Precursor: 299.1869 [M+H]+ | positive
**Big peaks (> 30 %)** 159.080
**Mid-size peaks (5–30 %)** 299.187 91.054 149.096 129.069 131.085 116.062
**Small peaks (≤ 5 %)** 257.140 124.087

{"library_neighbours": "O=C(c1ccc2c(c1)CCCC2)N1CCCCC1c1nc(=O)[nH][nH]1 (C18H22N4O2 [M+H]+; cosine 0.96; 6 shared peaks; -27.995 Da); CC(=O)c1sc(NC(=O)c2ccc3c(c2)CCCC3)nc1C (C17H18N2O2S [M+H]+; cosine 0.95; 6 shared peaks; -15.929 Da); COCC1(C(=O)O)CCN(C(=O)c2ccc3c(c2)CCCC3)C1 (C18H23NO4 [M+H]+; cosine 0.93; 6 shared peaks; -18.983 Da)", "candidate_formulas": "C17H22N4O (+0.9 ppm), C13H27FO6 (+1.5 ppm), C14H23FN4O2 (-3.0 ppm), C15H27N2O2P (-4.7 ppm); 7 CHNOPSFCl formulas within 5 ppm", "formula": "C17H22N4O", "smiles": "C(C)(C)n1cnnc1CNC(=O)c1ccc2c(c1)CCCC2", "instrument": "Orbitrap ID-X", "collision_energy": "merged NCE 20/30/60"}
